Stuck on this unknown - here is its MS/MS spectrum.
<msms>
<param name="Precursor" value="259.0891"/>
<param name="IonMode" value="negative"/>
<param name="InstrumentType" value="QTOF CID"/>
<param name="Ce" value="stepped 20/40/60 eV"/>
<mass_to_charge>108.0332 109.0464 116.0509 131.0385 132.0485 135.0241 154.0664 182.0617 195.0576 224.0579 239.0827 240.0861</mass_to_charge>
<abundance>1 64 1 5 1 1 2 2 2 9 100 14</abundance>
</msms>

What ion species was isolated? [M-H]-. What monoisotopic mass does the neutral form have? 260.0961. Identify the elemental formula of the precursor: C14H12FN2O2-. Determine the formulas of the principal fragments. 239.0827 C14H11N2O2-, 224.0579 C13H8N2O2-, 109.0464 C7H6F-. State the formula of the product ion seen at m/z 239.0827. C14H11N2O2-. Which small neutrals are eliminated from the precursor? FH (hydrogen fluoride) to 239.0827. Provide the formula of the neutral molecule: C14H13FN2O2. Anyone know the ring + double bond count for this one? 9. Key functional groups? amide; benzene ring; pyridine; aryl fluoride. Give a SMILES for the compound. Cn1cc(NC(=O)Cc2ccccc2F)ccc1=O.
